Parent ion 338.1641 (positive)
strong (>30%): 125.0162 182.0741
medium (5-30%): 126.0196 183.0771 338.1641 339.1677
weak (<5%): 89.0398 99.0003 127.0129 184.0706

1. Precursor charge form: [M+H]+
2. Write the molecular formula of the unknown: C17H24ClN3O2
3. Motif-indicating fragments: 125.0162 = chlorobenzyl
4. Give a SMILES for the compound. CC(C(=O)N1CCCC(C(N)=O)C1)N(C)Cc1cccc(Cl)c1
5. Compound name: 1-(2-{[(3-chlorophenyl)methyl](methyl)amino}propanoyl)piperidine-3-carboxamide
6. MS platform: Bruker timsTOF Pro 2
7. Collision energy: 20/40/60 eV combined
8. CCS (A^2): 177.0
